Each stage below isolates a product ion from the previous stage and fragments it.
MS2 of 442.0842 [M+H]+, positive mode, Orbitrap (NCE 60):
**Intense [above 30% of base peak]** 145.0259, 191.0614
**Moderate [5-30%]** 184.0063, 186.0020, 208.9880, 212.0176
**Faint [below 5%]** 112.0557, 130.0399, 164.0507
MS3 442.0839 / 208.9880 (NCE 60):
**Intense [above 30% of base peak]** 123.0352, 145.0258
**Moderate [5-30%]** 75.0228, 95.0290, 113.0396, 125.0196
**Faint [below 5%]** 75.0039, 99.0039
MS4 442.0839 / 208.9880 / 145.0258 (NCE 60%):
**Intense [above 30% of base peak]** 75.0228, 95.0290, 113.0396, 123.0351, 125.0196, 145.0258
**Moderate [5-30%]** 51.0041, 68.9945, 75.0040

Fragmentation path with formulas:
C19H16F4N3O3S+, minus C12H12FN3O gives C7H4F3O2S+, minus O2S gives C7H4F3+
- State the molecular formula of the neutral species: C19H15F4N3O3S
- Propose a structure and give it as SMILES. O=S(=O)(NCCOc1ccc(-c2ccc(F)cc2)nn1)c1ccccc1C(F)(F)F
